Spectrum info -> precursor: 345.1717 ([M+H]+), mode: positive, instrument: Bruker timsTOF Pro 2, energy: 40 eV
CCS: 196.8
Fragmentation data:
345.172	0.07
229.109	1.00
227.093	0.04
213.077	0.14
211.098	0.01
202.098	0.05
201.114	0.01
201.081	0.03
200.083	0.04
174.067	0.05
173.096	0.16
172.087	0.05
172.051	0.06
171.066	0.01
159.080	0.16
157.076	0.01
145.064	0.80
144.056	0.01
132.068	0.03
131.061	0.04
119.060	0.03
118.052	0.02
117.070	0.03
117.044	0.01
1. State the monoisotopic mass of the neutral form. 344.1637
2. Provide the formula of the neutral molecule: C21H20N4O
3. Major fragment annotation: 229.109 C12H13N4O+; 227.093 C12H11N4O+; 213.077 C11H9N4O+; 174.067 C9H8N3O+; 172.051 C9H6N3O+; 145.064 C10H9O+
4. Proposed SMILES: O=C(c1ccc(-n2cncn2)cc1)N(C1CC1)C1CCc2ccccc21
